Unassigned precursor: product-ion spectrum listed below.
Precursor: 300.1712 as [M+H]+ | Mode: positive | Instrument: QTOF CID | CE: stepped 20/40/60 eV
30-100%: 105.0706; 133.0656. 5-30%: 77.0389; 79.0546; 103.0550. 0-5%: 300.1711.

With [M+H]+ as the ion type, we get M = 300.1712 - 1.0073 = 299.1639.
Formula: C17H21N3O2, +1.8 ppm, RDBE 9 (one of 23 candidates at 10 ppm).
With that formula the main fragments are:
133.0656 C9H9O+, loss of C8H13N3O
105.0706 C8H9+, loss of C9H13N3O2
103.0550 C8H7+, loss of C9H15N3O2
77.0389 C6H5+, loss of C11H17N3O2; phenyl
Fragment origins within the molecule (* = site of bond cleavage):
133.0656 *C(=O)c1cc(C)ccc1C
105.0706 *c1cc(C)ccc1C
103.0550 *c1cc(C)ccc1C
Hence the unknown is Cc1ccc(C)c(C(=O)N2CCC(c3nc(C)no3)CC2)c1, corresponding to C17H21N3O2.
